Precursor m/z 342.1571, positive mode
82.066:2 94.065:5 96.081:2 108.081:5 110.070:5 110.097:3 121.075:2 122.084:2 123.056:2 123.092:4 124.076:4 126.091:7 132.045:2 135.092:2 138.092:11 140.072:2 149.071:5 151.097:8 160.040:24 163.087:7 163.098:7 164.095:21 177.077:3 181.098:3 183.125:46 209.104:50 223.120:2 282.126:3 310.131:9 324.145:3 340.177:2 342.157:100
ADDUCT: [M+H]+
FORMULA: C17H19N5O3
FRAGMENTS: 209.104 C9H13N4O2+; 183.125 C8H15N4O+; 160.040 C9H6NO2+
SMILES: COC1CN(C(=O)COc2ccccc2C#N)CC1c1cn(C)nn1
INSTRUMENT: Bruker timsTOF Pro 2
COLLISION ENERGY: 20 eV
CCS: 175.7
